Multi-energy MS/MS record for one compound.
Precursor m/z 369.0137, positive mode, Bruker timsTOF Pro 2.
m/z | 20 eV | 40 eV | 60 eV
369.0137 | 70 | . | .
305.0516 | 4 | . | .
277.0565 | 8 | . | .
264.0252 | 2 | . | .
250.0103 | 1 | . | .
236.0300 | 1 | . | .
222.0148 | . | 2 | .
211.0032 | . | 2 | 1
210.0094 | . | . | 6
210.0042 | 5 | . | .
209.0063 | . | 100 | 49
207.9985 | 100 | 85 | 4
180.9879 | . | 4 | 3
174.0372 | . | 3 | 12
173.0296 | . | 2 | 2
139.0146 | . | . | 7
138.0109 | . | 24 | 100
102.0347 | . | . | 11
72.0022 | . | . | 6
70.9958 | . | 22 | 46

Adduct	[M+H]+
Fragments	207.9985 C10H7ClNS+; 174.0372 C10H8NS+
Formula	C15H13ClN2O3S2
Smiles	Cc1cc(CS(=O)(=O)Cc2csc(-c3ccccc3Cl)n2)on1
